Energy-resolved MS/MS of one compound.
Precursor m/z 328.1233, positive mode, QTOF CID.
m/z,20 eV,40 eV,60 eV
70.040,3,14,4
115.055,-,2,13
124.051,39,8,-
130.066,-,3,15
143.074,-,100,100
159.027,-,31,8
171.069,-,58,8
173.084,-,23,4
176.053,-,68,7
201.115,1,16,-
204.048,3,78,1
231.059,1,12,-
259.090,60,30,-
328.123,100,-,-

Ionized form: [M+H]+
Peak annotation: 259.090 C14H15N2OS+, 231.059 C12H11N2OS+, 176.053 C10H10NS+, 159.027 C10H7S+, 124.051 C5H6N3O+, 70.040 C2H4N3+
Molecular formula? C16H17N5OS
Proposed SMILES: O=C(CCn1cncn1)Nc1nc2c3c(ccc2s1)CCCC3
Library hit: N-{6H,7H,8H,9H-naphtho[1,2-d][1,3]thiazol-2-yl}-3-(1H-1,2,4-triazol-1-yl)propanamide
